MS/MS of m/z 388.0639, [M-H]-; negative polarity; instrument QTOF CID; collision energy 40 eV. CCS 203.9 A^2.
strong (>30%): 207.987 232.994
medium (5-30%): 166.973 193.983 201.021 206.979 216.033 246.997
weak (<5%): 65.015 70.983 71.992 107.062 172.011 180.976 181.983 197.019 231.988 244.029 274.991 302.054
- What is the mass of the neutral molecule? 389.0713
- Write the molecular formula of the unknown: C17H16ClN5O2S
- Inferred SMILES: CC1(Cn2cc(C(=O)Nc3nc(-c4ccc(Cl)cc4)cs3)nn2)COC1
